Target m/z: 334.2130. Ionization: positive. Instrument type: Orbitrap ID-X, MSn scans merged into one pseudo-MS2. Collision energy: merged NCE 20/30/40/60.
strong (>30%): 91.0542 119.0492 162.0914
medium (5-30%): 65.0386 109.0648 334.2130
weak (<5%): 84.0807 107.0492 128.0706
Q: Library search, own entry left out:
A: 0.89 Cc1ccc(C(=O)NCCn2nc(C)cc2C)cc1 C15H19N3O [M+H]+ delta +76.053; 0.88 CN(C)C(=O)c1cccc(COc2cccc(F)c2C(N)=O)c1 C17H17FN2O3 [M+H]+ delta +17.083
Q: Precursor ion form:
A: [M+H]+
Q: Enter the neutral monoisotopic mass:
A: 333.2052
Q: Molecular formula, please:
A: C18H27N3O3
Q: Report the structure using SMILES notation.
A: CCOC(=O)N1CCC(NCCNC(=O)c2ccccc2C)CC1
